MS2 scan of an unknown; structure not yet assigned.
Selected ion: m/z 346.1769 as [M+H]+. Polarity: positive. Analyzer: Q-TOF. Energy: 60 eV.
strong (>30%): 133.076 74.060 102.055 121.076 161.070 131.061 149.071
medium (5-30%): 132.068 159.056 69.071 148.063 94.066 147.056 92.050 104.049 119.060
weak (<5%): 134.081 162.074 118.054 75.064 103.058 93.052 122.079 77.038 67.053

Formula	C18H23N3O4
Smiles	COC(=O)CN(CC(=O)N1CC(=O)Nc2ccccc21)C1CCCC1
